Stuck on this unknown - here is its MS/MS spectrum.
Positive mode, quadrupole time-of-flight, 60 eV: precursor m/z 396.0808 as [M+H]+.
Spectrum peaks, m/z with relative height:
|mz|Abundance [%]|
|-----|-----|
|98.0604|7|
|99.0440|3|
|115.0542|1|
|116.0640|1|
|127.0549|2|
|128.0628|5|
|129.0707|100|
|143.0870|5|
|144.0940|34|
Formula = C18H22BrNO4
Smiles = O=C(O)C1(C(=O)NC2CCCCc3cc(Br)ccc32)CCOCC1
